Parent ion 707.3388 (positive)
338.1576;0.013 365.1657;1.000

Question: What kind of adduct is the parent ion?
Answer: [2M+Na]+
Question: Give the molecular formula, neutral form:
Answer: C17H24F2N2O3
Question: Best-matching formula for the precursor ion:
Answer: C34H48F4N4NaO6+
Question: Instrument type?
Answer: Bruker timsTOF Pro 2
Question: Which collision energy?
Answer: 40 eV
Question: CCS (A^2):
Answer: 269.6
